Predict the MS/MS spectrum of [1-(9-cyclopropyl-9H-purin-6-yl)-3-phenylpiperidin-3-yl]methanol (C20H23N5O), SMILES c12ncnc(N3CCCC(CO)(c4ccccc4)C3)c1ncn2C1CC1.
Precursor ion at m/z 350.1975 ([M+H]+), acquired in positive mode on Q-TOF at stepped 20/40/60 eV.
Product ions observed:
+++ > 30 % at m/z 350.198 [C20H24N5O+].
++ 5–30 % at m/z 91.054 [C7H7+] 129.070 [C10H9+] 176.093 [C8H10N5+] 188.094 [C9H10N5+] 202.110 [C10H12N5+] 240.125 [C13H14N5+] 241.132 332.187 [C20H22N5+].
+ ≤ 5 % at m/z 160.072 224.105.
